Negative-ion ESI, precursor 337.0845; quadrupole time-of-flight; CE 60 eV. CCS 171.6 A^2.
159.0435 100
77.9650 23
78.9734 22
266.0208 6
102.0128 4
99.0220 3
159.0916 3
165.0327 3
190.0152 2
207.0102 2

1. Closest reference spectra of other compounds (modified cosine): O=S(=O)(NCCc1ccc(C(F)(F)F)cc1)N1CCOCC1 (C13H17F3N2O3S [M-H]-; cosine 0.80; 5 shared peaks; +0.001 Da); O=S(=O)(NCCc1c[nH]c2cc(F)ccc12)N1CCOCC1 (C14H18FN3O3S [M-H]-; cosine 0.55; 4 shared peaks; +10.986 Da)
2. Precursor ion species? [M-H]-
3. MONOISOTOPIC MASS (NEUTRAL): 338.0912
4. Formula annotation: C13H17F3N2O3S
5. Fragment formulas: 159.0435 C8H6F3-; 78.9734 HNO2S-; 77.9650 NO2S-
6. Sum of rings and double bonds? 5
7. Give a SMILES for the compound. O=S(=O)(NCCc1ccccc1C(F)(F)F)N1CCOCC1
